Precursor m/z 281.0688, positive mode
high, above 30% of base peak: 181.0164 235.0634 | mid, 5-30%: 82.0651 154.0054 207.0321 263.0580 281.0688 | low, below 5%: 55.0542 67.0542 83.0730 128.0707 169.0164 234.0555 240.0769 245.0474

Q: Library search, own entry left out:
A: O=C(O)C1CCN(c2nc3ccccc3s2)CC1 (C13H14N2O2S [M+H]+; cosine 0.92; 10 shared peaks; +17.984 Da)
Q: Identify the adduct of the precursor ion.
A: [M+H]+
Q: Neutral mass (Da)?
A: 280.0615
Q: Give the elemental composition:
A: C13H13ClN2O3
Q: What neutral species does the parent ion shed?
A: H2O (water) to 263.0580; CH2O2 (formic acid (or H2O + CO)) to 235.0634
Q: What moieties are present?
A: carboxylic acid; benzene ring; piperidine; aryl chloride
Q: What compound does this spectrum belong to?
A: 1-(5-chloro-1,2-benzoxazol-3-yl)piperidine-4-carboxylic acid
Q: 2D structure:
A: O=C(O)C1CCN(c2noc3ccc(Cl)cc23)CC1
Q: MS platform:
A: Orbitrap ID-X
Q: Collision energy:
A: NCE 30
